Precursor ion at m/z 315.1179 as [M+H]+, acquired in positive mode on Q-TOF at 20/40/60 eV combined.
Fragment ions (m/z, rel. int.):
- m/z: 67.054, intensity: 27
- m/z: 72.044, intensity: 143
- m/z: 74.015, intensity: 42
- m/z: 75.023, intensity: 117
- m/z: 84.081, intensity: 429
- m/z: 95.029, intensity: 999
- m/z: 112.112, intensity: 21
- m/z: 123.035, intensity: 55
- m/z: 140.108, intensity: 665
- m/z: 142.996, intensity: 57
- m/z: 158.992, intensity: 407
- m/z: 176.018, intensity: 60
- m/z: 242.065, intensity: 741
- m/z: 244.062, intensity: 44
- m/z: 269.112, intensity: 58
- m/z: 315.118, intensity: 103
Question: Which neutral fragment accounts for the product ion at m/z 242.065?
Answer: C3H7NO
Question: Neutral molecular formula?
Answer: C14H19FN2O3S
Question: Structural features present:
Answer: amide; sulfonamide; benzene ring; aryl fluoride
Question: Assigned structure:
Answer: CCNC(=O)C1(NS(=O)(=O)c2ccc(F)cc2)CCCC1
